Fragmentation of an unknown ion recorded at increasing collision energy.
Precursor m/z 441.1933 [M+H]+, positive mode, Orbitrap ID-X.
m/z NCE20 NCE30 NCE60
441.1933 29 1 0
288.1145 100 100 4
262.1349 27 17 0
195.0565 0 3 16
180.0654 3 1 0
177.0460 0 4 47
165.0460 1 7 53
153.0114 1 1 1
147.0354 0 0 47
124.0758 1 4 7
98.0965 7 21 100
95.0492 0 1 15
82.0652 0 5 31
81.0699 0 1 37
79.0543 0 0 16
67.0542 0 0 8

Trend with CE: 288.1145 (C15H15FN3O2+) dominant early, 98.0965 (C6H12N+) dominant late.
Fragments: 288.1145 C15H15FN3O2+, 262.1349 C14H17FN3O+, 177.0460 C9H6FN2O+, 165.0460 C8H6FN2O+, 147.0354 C8H4FN2+, 98.0965 C6H12N+, 95.0492 C6H7O+, 82.0652 C5H8N+
Formula: C23H25FN4O4
Smiles: COc1ccc(NC(=O)N2CCC(Cn3cnc4cc(F)ccc4c3=O)CC2)c(OC)c1
